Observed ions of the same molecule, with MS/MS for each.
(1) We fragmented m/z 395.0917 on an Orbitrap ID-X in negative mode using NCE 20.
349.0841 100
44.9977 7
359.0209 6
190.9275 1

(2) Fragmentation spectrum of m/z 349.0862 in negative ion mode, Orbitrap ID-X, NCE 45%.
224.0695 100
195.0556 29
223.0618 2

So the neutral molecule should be 350.0935 from 395.0917 as [M+HCOO]-, 350.0935 from 349.0862 as [M-H]-.
FORMULA: C19H15ClN4O
SMILES: Nc1n[nH]c2cc(-c3ccc(=O)n(Cc4cccc(Cl)c4)c3)ccc12
